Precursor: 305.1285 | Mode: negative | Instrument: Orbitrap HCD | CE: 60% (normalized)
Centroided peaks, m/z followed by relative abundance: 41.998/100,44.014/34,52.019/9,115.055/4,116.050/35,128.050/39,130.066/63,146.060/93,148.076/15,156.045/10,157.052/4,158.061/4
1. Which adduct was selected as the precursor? [M-H]-
2. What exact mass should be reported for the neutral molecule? 306.1368
3. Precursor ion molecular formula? C19H17N2O2-
4. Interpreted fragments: 146.060 C9H8NO-; 130.066 C9H8N-; 41.998 CNO-
5. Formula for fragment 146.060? C9H8NO-
6. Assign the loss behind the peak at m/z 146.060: C10H9NO
7. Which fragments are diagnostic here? 41.998 = cyanate
8. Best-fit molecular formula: C19H18N2O2
9. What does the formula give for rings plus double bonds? 12
10. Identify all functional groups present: amide, alcohol, benzene ring, indole
11. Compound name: N-[(1R,2S)-2-hydroxy-2,3-dihydro-1H-inden-1-yl]-2-(1H-indol-3-yl)acetamide
12. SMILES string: O=C(Cc1c[nH]c2ccccc12)NC1c2ccccc2CC1O
